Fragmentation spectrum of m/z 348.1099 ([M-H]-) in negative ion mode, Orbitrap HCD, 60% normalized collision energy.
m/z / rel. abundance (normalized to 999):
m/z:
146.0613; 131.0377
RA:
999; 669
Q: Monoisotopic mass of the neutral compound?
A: 349.1170
Q: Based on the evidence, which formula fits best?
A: C18H23NO2S2
Q: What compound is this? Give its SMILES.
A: CC(O)(CNC(=O)C1(c2cccs2)CCCC1)Cc1ccsc1
